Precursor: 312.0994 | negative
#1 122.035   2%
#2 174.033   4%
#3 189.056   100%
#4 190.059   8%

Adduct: [M-H]-
Give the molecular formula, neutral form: C16H15N3O4
Detected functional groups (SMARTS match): amide; methoxy; benzene ring; pyrazole
Candidate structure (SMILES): COc1ccc2c(CC(=O)NCc3cc[nH]n3)cc(=O)oc2c1
Instrument: Bruker timsTOF Pro 2
Collision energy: 20 eV
CCS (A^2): 177.8
